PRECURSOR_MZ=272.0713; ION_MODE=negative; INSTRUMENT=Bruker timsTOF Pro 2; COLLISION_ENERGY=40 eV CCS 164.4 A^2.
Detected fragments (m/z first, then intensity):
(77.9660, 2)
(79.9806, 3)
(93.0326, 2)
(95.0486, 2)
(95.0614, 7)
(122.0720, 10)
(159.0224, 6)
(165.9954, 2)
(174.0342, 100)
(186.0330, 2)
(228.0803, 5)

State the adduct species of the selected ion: [M-H]-. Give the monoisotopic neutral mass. 273.0783. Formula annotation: C10H15N3O4S. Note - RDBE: 5. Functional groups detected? carboxylic acid, sulfonamide, pyrrolidine, imidazole. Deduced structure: Cn1cc(S(=O)(=O)N2CCC(C(=O)O)C2)nc1C.
